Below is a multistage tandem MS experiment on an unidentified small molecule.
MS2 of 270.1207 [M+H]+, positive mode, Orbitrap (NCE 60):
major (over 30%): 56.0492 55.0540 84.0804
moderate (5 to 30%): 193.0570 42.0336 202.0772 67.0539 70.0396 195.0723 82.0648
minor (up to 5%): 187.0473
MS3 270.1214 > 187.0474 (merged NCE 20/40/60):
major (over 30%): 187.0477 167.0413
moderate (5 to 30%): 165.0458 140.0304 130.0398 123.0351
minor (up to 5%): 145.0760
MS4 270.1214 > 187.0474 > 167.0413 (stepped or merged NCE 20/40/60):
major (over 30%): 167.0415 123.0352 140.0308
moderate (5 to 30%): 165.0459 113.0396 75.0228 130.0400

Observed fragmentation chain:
C13H15F3N3+ -(C5H9N)-> C8H6F3N2+ -(FH)-> C8H5F2N2+
1. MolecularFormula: C13H14F3N3
2. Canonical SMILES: FC(F)(F)c1nc2ccccc2n1C1CCNCC1
